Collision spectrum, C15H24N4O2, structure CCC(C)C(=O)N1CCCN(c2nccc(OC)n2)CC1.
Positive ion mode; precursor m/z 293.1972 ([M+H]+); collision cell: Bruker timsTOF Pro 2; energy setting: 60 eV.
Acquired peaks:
82.0295 / 8 C4H4NO+
83.0608 / 6 C4H7N2+
93.0452 / 3 C5H5N2+
94.0404 / 2 C4H4N3+
95.0608 / 2 C5H7N2+
96.0453 / 2 C5H6NO+
109.0403 / 89 C5H5N2O+
110.0601 / 5 C6H8NO+
120.0568 / 3 C6H6N3+
126.0668 / 5 C5H8N3O+
136.0511 / 4 C6H6N3O+
138.0669 / 100 C6H8N3O+
150.0667 / 7 C7H8N3O+
152.0826 / 27 C7H10N3O+
164.0822 / 4 C8H10N3O+
166.0980 / 27 C8H12N3O+
